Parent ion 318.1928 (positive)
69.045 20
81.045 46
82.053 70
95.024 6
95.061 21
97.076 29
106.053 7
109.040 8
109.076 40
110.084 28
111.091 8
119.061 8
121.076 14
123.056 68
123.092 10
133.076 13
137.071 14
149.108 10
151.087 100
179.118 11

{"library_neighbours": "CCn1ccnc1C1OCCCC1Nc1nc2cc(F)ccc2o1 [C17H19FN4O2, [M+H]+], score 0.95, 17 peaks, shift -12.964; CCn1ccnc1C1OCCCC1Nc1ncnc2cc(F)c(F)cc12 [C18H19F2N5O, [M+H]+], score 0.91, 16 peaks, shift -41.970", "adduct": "[M+H]+", "neutral_mass": "317.1852", "formula": "C16H23N5O2", "rdbe": "8", "smiles": "CCOc1cc(NC2CCCOC2c2nccn2CC)ncn1", "name": "6-ethoxy-N-[(2S,3S)-2-(1-ethyl-1H-imidazol-2-yl)oxan-3-yl]pyrimidin-4-amine", "instrument": "Bruker timsTOF Pro 2", "collision_energy": "60 eV", "ccs": "177.6"}
